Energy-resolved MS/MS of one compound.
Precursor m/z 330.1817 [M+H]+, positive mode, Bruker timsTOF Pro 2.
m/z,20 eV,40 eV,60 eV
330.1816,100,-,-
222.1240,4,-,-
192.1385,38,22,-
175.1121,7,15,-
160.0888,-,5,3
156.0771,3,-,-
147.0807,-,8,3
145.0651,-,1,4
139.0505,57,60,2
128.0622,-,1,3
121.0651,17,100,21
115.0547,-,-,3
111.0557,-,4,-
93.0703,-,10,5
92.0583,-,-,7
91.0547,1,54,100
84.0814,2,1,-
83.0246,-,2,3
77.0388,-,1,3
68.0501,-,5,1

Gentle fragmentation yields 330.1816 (C18H24N3O3+) as the main ion, while stronger fragmentation makes 91.0547 (C7H7+) the main ion.
{"formula": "C18H23N3O3", "smiles": "c1ccc(CC2CCCN2C(=O)CCc2nc(C)no2)c(OC)c1", "name": "1-{2-[(2-methoxyphenyl)methyl]pyrrolidin-1-yl}-3-(3-methyl-1,2,4-oxadiazol-5-yl)propan-1-one"}
